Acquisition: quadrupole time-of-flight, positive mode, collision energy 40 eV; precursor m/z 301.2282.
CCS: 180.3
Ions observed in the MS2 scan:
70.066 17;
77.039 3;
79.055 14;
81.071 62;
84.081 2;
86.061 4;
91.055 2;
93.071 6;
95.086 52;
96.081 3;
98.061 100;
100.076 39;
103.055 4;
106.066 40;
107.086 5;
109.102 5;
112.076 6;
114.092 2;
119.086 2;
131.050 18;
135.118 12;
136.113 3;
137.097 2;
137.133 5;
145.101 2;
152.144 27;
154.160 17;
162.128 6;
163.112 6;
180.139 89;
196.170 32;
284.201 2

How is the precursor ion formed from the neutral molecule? [M+H]+. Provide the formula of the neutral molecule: C19H28N2O. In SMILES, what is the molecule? NC(CC(=O)N1CCCC1CC1CCCC1)c1ccccc1.
